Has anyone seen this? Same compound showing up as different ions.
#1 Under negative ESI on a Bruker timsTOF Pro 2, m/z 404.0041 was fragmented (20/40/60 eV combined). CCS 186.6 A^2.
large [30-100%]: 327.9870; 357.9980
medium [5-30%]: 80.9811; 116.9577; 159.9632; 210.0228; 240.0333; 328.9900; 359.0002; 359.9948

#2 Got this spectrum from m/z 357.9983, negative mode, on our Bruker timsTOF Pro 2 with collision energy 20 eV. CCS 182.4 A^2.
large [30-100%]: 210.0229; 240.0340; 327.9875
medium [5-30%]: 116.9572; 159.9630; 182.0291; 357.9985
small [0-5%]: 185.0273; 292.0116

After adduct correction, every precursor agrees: 359.0059 from 404.0041 as [M+HCOO]-; 359.0056 from 357.9983 as [M-H]-.
MolecularFormula: C14H14ClNO4S2. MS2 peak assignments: from the [M+HCOO]- precursor, 357.9980 C14H13ClNO4S2-; 327.9870 C13H11ClNO3S2-; 240.0333 C10H10NO4S-; 210.0228 C9H8NO3S-; 116.9577 C4H2ClS-. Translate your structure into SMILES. O=C(NCc1ccc(S(=O)(=O)CCO)cc1)c1ccc(Cl)s1.
